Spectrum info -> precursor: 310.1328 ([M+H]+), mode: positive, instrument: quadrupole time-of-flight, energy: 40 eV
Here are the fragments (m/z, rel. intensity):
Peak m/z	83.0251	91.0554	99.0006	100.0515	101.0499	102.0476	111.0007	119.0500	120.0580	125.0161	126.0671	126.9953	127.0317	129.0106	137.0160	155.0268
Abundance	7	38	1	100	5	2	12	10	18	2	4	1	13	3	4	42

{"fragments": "155.0268 C8H8ClO+, 127.0317 C7H8Cl+, 111.0007 C6H4Cl+, 100.0515 C3H6N3O+, 91.0554 C7H7+", "formula": "C15H20ClN3O2", "groups": "benzene ring, aryl chloride", "smiles": "Cc1nn(C(C)(C)C)c(=O)n1CCOc1ccccc1Cl"}
